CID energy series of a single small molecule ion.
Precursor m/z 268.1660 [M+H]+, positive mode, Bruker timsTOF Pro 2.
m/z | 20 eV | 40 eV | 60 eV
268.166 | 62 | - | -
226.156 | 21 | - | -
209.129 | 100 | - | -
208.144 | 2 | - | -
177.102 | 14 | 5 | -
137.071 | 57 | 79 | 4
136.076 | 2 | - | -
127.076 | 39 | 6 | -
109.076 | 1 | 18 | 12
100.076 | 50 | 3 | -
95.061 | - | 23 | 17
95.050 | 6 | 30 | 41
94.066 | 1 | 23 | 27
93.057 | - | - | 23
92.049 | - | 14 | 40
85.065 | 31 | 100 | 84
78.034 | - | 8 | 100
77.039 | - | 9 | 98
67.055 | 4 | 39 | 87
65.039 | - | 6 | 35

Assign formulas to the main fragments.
226.156 C11H20N3O2+, 209.129 C11H17N2O2+, 177.102 C10H13N2O+, 137.071 C7H9N2O+, 109.076 C6H9N2+, 100.076 C5H10NO+, 95.061 C5H7N2+, 85.065 C5H9O+
Identify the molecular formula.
C13H21N3O3
SMILES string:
COCCC1(c2nc(C(C)(C)NC(C)=O)no2)CC1
